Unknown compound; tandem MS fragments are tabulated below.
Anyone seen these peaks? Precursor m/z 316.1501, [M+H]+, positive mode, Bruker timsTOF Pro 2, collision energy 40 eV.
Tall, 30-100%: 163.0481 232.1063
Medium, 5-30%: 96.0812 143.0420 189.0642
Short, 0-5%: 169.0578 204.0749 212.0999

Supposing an [M+H]+ ion, M works out to 316.1501 - 1.0073 = 315.1428 Da.
Against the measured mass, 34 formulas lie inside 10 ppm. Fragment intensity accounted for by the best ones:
C13H21N3O6 -0.7 ppm, 94%
C9H17F4N7O -0.8 ppm, 86%
C12H16F3N7 +2.8 ppm, 100%
Since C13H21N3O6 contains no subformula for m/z 143.0420, and C12H16F3N7 yields C6H5F2N2+, the latter is preferred.
Best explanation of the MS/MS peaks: C12H16F3N7 (+2.8 ppm, RDBE 7).
What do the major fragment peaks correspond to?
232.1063 C10H13F3N3+, loss of C2H4N4
212.0999 C10H12F2N3+, loss of C2H5FN4
204.0749 C8H9F3N3+, loss of C4H8N4
189.0642 C8H8F3N2+, loss of C4H9N5
163.0481 C6H6F3N2+, loss of C6H11N5
143.0420 C6H5F2N2+, loss of C6H12FN5
96.0812 C6H10N+, loss of C6H7F3N6
This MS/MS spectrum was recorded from Cn1nnnc1CN1CCCC(c2ncc(C(F)(F)F)[nH]2)C1, which has the formula C12H16F3N7.
